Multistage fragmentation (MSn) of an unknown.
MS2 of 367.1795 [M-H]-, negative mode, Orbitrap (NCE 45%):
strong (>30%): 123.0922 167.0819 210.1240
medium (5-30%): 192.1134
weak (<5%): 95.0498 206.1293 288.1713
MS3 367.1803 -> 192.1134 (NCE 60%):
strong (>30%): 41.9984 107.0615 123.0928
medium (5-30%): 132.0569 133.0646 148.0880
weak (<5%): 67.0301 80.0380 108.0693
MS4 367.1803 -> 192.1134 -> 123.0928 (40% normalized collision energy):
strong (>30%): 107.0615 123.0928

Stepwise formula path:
C17H27N4O3S- -(C7H13NO2S)-> C10H14N3O- -(C3H3NO)-> C7H11N2-
Which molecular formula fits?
C17H28N4O3S
Putative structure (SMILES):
CN=S1(=O)CCC2(CC1)CN(C(=O)c1nc[nH]c1C(C)(C)C)CCO2
